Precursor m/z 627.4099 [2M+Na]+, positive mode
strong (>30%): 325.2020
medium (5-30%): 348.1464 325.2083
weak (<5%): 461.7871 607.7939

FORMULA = C17H26N4O
RDBE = 7
INSTRUMENT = Bruker timsTOF Pro 2
COLLISION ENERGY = 40 eV
CCS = 241.8
